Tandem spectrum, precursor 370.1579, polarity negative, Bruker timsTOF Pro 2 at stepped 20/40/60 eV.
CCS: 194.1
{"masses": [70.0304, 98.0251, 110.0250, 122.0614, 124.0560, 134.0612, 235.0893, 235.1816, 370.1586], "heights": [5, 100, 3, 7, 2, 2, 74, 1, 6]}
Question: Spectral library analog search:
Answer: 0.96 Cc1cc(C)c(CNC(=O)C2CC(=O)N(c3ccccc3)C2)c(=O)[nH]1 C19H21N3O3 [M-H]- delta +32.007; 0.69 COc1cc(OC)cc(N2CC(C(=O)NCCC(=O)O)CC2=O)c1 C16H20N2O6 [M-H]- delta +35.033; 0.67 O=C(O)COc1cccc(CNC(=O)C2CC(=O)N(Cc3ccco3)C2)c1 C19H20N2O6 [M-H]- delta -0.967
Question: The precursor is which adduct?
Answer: [M-H]-
Question: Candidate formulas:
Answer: C20H22FN3O3 (+1.8 ppm), C17H29ClF3NS (-2.6 ppm), C13H19F2N9O2 (+5.9 ppm), C17H26FN3O3S (-7.3 ppm); 71 CHNOPSFCl formulas within 10 ppm
Question: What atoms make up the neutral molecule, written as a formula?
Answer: C20H22FN3O3
Question: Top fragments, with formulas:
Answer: 235.0893 C12H12FN2O2-; 122.0614 C7H8NO-; 98.0251 C4H4NO2-
Question: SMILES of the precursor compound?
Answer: Cc1cc(C)c(CNC(=O)C2CC(=O)N(c3ccc(C)c(F)c3)C2)c(=O)[nH]1
